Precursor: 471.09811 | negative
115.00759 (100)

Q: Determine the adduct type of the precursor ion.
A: [M+Cl]-
Q: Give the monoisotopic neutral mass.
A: 436.1289
Q: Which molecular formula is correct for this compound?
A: C22H25ClO7
Q: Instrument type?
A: Orbitrap ID-X
Q: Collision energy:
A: NCE 20%
